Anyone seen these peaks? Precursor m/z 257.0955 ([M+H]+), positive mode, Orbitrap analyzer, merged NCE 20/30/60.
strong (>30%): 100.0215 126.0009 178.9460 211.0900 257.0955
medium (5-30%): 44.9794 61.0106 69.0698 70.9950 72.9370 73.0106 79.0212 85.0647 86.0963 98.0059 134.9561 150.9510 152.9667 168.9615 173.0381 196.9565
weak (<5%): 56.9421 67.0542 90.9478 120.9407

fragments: 211.0900 C10H15N2OS+; 173.0381 C6H9N2O2S+; 126.0009 C5H4NOS+; 100.0215 C4H6NS+; 86.0963 C5H12N+
neutral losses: CH2O2 (formic acid (or H2O + CO)) to 211.0900
formula: C11H16N2O3S
rdbe: 5
groups: carboxylic acid; amide; thiazole
smiles: OC(=O)C(NC(=O)c1scnc1C)C(C)(C)C
